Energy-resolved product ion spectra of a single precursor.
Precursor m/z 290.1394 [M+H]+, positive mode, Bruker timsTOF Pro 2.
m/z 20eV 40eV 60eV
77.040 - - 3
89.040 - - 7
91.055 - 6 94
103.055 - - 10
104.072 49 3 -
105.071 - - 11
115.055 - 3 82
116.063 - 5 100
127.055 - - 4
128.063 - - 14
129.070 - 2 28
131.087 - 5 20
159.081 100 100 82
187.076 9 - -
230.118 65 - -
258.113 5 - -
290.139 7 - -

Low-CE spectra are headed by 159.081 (C11H11O+); high-CE spectra are headed by 116.063 (C9H8+).
Q: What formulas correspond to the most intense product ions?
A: 230.118 C14H16NO2+, 159.081 C11H11O+, 131.087 C10H11+, 129.070 C10H9+, 128.063 C10H8+, 116.063 C9H8+, 115.055 C9H7+, 105.071 C8H9+
Q: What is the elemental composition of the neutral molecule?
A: C16H19NO4
Q: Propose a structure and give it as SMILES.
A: COC(=O)C(C)NC(=O)Cc1coc2cc(C)c(C)cc12
